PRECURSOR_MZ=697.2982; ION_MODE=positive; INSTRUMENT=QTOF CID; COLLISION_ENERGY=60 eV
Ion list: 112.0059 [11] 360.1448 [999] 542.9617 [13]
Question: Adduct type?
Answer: [2M+Na]+
Question: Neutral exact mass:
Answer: 337.1557
Question: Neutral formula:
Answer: C17H24ClN3O2
Question: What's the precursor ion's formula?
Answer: C34H48Cl2N6NaO4+
Question: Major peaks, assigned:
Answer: 360.1448 C17H24ClN3NaO2+
Question: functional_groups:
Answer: tertiary amine; urea; benzene ring; piperidine; aryl chloride
Question: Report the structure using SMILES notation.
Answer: O=C1NCCN1C1CCCN(CCCOc2cccc(Cl)c2)C1
